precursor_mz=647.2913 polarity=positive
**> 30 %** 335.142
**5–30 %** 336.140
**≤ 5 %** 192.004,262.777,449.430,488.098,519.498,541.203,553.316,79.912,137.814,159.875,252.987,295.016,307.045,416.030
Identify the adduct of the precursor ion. [2M+Na]+. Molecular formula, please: C15H24N2O3S. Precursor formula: C30H48N4NaO6S2+. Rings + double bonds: 5. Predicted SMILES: O(C)c1ccc(CCNS(=O)(=O)N2CCCCC2C)cc1. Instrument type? Bruker timsTOF Pro 2. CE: 20/40/60 eV combined. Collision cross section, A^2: 219.4.
